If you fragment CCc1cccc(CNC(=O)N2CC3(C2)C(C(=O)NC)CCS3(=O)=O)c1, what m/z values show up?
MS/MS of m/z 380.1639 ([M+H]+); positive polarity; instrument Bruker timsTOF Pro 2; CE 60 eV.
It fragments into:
77.040 5 C6H5+
79.055 5 C6H7+
80.050 18 C5H6N+
82.066 5 C5H8N+
91.055 16 C7H7+
94.066 40 C6H8N+
96.081 7 C6H10N+
97.011 6 C5H5S+
98.061 5 C5H8NO+
103.055 6 C8H7+
104.063 6 C8H8+
108.045 100 C6H6NO+
108.081 9 C7H10N+
110.060 6 C6H8NO+
117.071 6 C9H9+
119.086 47 C9H11+
122.061 58 C7H8NO+
136.076 16 C8H10NO+
137.084 5 C8H11NO+
139.087 12 C7H11N2O+
CCS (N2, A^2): 192.1
